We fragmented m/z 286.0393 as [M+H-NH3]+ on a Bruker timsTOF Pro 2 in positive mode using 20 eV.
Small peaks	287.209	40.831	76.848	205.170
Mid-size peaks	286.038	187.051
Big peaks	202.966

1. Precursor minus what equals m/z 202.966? C5H9N
2. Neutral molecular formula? C13H16Cl2N2O2
3. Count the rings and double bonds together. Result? 6
4. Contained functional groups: amide; methoxy; primary amine; benzene ring; piperidine; aryl chloride
5. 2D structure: COc1cc(Cl)c(Cl)cc1C(=O)N1CCCC(N)C1
